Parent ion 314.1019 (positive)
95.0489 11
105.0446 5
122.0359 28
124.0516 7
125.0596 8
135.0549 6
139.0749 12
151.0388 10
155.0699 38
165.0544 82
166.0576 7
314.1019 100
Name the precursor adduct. [M+H]+. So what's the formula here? C17H15NO5. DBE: 11. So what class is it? Isocoumarans. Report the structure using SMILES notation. COc1cc(OC)cc(C(=O)Nc2ccc3c(c2)COC3=O)c1. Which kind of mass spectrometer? Orbitrap ID-X. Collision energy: stepped or merged NCE 20/45/60.
